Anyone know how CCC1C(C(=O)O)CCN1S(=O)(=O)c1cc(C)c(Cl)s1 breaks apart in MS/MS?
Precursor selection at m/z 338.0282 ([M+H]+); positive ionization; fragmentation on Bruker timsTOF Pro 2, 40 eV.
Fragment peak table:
| m/z | rel. int. |
|---|---|
| 78.940 | 5 |
| 86.061 | 4 |
| 87.000 | 38 |
| 96.081 | 6 |
| 114.055 | 13 |
| 118.972 | 82 |
| 126.092 | 17 |
| 130.972 | 59 |
| 144.988 | 5 |
| 146.967 | 100 |
| 148.035 | 19 |
| 178.940 | 5 |
| 183.005 | 9 |
| 194.935 | 97 |
| 204.085 | 6 |
| 240.062 | 42 |
